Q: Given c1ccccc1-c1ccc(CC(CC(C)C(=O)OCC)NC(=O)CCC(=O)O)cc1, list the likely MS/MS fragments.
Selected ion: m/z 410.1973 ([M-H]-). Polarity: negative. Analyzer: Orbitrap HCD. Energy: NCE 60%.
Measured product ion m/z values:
41.9981 69 [CNO-]
55.0185 124 [C3H3O-]
70.0294 61 [C3H4NO-]
72.0451 72 [C3H6NO-]
96.0451 22 [C5H6NO-]
98.0244 451 [C4H4NO2-]
99.0085 331 [C4H3O3-]
167.0865 1000 [C13H11-]
